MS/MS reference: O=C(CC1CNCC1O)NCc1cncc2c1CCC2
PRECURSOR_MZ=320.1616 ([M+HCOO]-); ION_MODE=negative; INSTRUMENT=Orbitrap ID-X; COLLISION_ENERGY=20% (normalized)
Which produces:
strong (over 30%):
44.998, 274.156
medium (5 to 30%):
143.082
